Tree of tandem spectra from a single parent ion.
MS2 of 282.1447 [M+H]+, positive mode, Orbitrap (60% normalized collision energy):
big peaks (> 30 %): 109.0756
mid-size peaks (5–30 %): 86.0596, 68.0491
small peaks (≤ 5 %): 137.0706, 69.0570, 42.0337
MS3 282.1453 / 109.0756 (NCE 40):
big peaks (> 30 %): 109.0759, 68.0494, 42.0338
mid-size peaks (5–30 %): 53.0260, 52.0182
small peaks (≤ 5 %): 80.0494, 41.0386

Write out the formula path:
C13H20N3O4+, minus C7H11NO4 gives C6H9N2+
{"formula": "C13H19N3O4", "smiles": "Cc1n[nH]c(C)c1CC(=O)N1CCOC(CC(=O)O)C1"}
